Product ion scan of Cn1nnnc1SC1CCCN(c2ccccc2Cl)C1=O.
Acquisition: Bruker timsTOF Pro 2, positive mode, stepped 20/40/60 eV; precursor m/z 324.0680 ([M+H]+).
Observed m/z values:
85.011 23
87.026 15
140.026 55
143.073 23
176.053 40
178.043 22
212.030 100
240.025 92
324.068 18
